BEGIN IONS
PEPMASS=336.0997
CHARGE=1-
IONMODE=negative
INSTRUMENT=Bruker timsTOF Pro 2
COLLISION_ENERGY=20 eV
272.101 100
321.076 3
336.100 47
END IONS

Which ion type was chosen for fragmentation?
[M-H]-
What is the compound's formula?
C16H17F2N3OS
Precursor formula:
C16H16F2N3OS-
Connectivity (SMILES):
C(Nc1ccc(-c2c(F)cccc2F)nn1)C1(S(C)=O)CCC1
Which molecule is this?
6-(2,6-difluorophenyl)-N-[(1-methanesulfinylcyclobutyl)methyl]pyridazin-3-amine
